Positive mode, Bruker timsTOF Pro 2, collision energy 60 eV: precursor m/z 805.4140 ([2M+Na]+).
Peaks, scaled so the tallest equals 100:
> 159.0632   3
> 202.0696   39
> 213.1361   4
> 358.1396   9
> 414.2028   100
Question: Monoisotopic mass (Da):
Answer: 391.2121
Question: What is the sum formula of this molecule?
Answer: C21H25N7O
Question: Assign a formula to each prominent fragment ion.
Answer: 358.1396 C17H17N7NaO+; 202.0696 C7H9N5NaO+
Question: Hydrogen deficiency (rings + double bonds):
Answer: 13
Question: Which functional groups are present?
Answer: amide, benzene ring, imidazole
Question: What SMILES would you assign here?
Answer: CC1(C)CN(C(=O)c2nc3n(n2)CCCN3)C1c1nccn1Cc1ccccc1
